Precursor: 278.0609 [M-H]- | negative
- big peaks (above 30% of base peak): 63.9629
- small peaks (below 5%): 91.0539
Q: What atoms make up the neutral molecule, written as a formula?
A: C12H13N3O3S
Q: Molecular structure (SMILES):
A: c1cccc(CS(=O)(=O)c2n[nH]c(=O)n2CC=C)c1
Q: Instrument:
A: Bruker timsTOF Pro 2
Q: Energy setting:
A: 60 eV
Q: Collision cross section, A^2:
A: 158.4
